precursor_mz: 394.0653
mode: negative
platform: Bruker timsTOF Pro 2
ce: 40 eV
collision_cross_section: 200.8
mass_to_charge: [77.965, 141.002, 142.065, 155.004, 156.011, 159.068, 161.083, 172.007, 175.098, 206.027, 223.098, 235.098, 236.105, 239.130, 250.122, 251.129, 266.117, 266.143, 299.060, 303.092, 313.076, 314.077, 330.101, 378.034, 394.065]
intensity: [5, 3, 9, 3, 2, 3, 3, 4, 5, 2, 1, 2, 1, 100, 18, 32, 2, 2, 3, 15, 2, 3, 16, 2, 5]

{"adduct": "[M-H]-", "formula": "C15H17N5O4S2", "smiles": "CC(C)c1nnc2ccc(NS(=O)(=O)c3ccc(S(N)(=O)=O)cc3)cn12"}
